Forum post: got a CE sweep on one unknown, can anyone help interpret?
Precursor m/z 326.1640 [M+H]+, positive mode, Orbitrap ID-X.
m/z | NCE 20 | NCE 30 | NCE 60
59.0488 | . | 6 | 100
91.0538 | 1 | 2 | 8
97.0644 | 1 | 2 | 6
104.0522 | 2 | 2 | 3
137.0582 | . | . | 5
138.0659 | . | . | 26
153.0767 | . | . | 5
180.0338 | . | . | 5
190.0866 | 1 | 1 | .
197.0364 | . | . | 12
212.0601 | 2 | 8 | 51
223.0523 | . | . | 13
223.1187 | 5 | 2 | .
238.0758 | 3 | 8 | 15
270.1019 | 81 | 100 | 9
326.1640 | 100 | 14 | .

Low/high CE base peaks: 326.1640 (C14H24N5O2S+) / 59.0488 (C3H7O+).
fragments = 270.1019 C10H16N5O2S+; 238.0758 C9H12N5OS+; 212.0601 C7H10N5OS+; 59.0488 C3H7O+
formula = C14H23N5O2S
smiles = CCC(C)Sc1nnc(-c2cn(C)nc2OC)n1CCOC
